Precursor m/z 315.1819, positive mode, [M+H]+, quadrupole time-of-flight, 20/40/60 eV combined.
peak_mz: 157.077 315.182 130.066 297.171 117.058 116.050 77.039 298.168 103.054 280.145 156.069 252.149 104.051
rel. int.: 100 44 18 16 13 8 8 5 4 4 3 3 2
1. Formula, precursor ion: C17H23N4O2+
2. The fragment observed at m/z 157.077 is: C10H9N2+
3. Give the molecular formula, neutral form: C17H22N4O2
4. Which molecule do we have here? 2-{3-hydroxy-1-[(1-phenyl-1H-pyrazol-3-yl)methyl]piperidin-3-yl}acetamide
5. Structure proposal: NC(=O)CC1(O)CCCN(Cc2ccn(-c3ccccc3)n2)C1
